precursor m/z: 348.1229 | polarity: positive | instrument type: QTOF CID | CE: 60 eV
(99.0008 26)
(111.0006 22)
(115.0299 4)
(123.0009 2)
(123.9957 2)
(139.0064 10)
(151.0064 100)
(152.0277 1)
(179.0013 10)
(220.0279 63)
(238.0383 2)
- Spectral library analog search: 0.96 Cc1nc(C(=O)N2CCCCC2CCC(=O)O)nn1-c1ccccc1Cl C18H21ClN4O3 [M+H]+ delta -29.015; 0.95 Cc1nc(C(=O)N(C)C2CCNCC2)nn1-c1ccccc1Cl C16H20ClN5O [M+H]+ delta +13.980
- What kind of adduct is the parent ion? [M+H]+
- Deduce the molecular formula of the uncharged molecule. C16H18ClN5O2
- Fragment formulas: 220.0279 C10H7ClN3O+, 111.0006 C6H4Cl+
- 2D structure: Cc1nc(C(=O)N(C)CC(=O)NC2CC2)nn1-c1ccccc1Cl
